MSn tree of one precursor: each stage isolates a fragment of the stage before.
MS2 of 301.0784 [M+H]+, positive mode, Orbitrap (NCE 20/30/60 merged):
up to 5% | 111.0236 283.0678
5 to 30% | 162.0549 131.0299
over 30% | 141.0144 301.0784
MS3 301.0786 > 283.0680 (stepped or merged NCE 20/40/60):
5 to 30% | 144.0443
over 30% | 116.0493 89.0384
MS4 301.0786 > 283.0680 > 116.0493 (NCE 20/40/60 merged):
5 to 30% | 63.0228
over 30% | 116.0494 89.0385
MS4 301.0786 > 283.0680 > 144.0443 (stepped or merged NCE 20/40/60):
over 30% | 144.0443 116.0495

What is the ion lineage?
C16H11F2N2O2+ -(H2O)-> C16H9F2N2O+ -(C8H3F2NO)-> C8H6N+
C16H11F2N2O2+ -(H2O)-> C16H9F2N2O+ -(C7H3F2N)-> C9H6NO+
{"formula": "C16H10F2N2O2", "smiles": "O=C(Nc1nc(-c2ccccc2)co1)c1ccc(F)cc1F"}
